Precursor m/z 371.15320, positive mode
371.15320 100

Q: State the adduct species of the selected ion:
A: [M+H]+
Q: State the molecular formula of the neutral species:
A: C19H22N4O2S
Q: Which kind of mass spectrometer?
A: Orbitrap ID-X
Q: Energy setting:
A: NCE 20%
